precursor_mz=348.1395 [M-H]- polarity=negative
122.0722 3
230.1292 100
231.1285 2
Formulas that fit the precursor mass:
C17H23N3O3S (+2.2 ppm), C14H21F2N3O5 (+5.3 ppm), C17H20FN3O4 (+8.6 ppm), C14H25Cl2N5O (+9.1 ppm), C22H23NOS (-9.3 ppm); 61 CHNOPSFCl formulas within 10 ppm
What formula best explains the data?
C17H23N3O3S
Annotation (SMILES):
O=C(CC1C=CCC1)Nc1cc(C2CC2)nn1C1CCS(=O)(=O)C1
Instrument:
Bruker timsTOF Pro 2
CE:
20 eV
CCS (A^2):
197.7
